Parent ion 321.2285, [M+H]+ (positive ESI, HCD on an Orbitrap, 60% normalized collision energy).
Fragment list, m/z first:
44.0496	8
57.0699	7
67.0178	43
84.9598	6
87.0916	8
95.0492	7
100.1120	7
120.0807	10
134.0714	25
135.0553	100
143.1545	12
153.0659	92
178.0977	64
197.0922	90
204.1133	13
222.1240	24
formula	C17H28N4O2
smiles	C1CN(CC(C)C)CCN1C(=O)c1n[nH]c2c1CC(C)OC2C
